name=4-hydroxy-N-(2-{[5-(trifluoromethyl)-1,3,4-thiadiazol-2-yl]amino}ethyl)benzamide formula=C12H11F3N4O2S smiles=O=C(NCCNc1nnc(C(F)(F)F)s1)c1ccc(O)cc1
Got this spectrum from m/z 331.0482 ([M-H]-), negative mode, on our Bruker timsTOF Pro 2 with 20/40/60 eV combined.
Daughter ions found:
331.0484 -- 35 C12H10F3N4O2S- | 311.0415 -- 11 C12H9F2N4O2S- | 291.0351 -- 4 C12H8FN4O2S- | 237.0061 -- 36 C6H4F3N4OS- | 211.0277 -- 100 C5H6F3N4S- | 167.9846 -- 14 C3HF3N3S- | 162.0559 -- 3 C9H8NO2- | 132.0453 -- 5 C8H6NO- | 126.9706 -- 6 | 118.0298 -- 4 C7H4NO- | 109.0023 -- 25 | 93.0353 -- 23
